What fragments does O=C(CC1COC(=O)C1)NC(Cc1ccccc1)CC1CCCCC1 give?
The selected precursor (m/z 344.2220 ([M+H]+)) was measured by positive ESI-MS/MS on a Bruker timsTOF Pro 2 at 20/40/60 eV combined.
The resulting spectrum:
m/z	int	Ion
91.0547	34	C7H7+
97.1017	3	C7H13+
98.0604	6	C5H8NO+
105.0704	6	C8H9+
109.0291	6	C6H5O2+
126.0558	15	C6H8NO2+
144.0663	34	C6H10NO3+
344.2227	100	C21H30NO3+
